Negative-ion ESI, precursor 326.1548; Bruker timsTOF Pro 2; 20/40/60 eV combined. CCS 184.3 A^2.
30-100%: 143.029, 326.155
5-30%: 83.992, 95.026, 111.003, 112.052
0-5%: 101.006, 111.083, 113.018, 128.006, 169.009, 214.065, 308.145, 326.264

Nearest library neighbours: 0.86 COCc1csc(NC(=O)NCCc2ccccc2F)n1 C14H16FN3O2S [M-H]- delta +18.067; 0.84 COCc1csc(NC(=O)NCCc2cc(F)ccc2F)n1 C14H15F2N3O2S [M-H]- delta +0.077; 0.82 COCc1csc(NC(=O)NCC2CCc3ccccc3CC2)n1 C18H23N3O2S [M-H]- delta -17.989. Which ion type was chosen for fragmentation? [M-H]-. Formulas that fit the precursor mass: C15H25N3O3S (+1.3 ppm), C18H21F4N (+3.3 ppm), C10H26ClN7OS (+3.9 ppm), C17H26ClNO3 (+6.0 ppm), C13H24F3N3OS (+8.7 ppm); 35 CHNOPSFCl formulas within 10 ppm. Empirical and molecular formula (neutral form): C15H25N3O3S. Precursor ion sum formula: C15H24N3O3S-. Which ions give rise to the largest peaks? 214.065 C8H12N3O2S-, 143.029 C5H7N2OS-, 111.003 C4H3N2S-, 95.026 C4H3N2O-, 83.992 C3H2NS-. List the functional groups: alcohol, methoxy, urea, thiazole. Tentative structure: COCc1csc(NC(=O)N(C)CC2(O)CCCCCC2)n1.
